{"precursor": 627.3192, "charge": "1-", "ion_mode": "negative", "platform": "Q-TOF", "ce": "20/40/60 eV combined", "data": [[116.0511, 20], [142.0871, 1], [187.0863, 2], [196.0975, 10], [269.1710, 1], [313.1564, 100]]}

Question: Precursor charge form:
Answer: [2M-H]-
Question: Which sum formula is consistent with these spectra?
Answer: C18H22N2O3
Question: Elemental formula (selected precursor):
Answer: C36H43N4O6-
Question: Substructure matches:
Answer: carboxylic acid; amide; benzene ring; indole
Question: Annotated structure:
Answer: O=C(CCn1ccc2ccccc21)NC1CCC(C(=O)O)CC1
